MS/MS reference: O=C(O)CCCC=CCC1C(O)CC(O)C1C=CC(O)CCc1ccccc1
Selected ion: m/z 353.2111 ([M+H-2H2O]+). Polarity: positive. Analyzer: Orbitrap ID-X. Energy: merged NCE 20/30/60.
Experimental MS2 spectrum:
strong, over 30%: m/z 335.2013 [C23H27O2+] 131.0853 [C10H11+] 105.0695 [C8H9+] 91.0539 [C7H7+]
medium, 5 to 30%: m/z 143.0854 [C11H11+] 129.0695 [C10H9+] 117.0696 [C9H9+]
